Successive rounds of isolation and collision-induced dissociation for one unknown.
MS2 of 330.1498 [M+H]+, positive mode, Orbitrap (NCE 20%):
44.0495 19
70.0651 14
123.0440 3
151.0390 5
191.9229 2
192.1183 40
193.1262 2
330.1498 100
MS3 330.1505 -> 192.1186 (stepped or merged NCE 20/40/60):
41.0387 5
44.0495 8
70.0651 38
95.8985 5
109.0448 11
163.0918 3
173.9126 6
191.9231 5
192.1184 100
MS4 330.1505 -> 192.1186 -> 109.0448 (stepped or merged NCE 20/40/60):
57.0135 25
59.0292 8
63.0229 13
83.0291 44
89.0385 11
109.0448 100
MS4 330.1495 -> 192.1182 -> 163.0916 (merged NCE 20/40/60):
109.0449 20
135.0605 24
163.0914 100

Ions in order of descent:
C19H21FNO3+ -(C7H6O3)-> C12H15FN+ -(C5H9N)-> C7H6F+
C19H21FNO3+ -(C7H6O3)-> C12H15FN+ -(CH3N)-> C11H12F+
FORMULA	C19H20FNO3
CLASS	Piperidines / Phenylpiperidines
NAME	paroxetine
SMILES	Fc1ccc(C2CCNCC2COc2ccc3c(c2)OCO3)cc1
